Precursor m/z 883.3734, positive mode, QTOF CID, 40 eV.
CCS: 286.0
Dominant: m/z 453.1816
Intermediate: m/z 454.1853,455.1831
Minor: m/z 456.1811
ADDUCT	[2M+Na]+
FORMULA	C23H30N2O4S
FRAGMENTS	453.1816 C23H30N2NaO4S+
